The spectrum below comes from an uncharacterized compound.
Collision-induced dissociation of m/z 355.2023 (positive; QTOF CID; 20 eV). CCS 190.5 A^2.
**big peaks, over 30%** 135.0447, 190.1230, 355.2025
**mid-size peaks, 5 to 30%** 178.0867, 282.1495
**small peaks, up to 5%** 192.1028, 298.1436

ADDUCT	[M+H]+
FORMULA	C21H26N2O3
SMILES	CN(CC1OCCN(C)C1c1ccccc1)C(=O)c1cccc(CO)c1
